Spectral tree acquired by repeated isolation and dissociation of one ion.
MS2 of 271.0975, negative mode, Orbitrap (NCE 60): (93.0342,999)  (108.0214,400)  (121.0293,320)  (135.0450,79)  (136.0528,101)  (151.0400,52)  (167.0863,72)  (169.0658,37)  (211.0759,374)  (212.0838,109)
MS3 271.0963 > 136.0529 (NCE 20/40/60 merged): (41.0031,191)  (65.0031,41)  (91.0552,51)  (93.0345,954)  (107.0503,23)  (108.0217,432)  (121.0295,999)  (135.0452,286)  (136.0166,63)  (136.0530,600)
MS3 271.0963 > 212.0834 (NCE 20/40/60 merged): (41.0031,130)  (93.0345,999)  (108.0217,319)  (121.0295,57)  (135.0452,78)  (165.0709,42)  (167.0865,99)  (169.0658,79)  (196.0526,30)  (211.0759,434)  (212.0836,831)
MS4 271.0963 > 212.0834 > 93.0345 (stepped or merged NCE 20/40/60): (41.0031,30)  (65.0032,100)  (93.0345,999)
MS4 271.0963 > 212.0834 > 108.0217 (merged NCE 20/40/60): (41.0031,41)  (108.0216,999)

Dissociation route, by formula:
C16H15O4- -(C8H7O2)-> C8H8O2-
C16H15O4- -(C2H3O2)-> C14H12O2- -(C8H7O)-> C6H5O-
C16H15O4- -(C2H3O2)-> C14H12O2- -(C8H8)-> C6H4O2-
1. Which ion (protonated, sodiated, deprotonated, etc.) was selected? [M-H]-
2. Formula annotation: C16H16O4
3. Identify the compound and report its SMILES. COc1cc(O)c(C(=O)O)c(CCc2ccccc2)c1
